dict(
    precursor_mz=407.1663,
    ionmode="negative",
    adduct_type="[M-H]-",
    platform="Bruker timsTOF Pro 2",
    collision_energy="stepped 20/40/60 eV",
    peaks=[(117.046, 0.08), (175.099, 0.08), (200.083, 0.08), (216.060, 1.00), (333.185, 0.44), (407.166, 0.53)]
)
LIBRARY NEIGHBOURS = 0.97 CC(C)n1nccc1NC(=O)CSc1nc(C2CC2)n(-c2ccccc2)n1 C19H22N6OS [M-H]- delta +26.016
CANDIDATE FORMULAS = C15H23F3N6O4 (+0.7 ppm), C21H24N6OS (+0.8 ppm), C18H22F2N6O3 (+3.5 ppm), C15H24ClF3N8 (-7.1 ppm), C22H29ClO5 (+7.9 ppm); 137 CHNOPSFCl formulas within 10 ppm
FORMULA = C21H24N6OS
GROUPS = amide; thioether; benzene ring; pyrazole
SMILES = O=C(CSc1nc(C2CC2)n(-c2ccccc2)n1)Nc1ccnn1C1CCCC1
NAME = N-(1-cyclopentyl-1H-pyrazol-5-yl)-2-[(5-cyclopropyl-1-phenyl-1H-1,2,4-triazol-3-yl)sulfanyl]acetamide
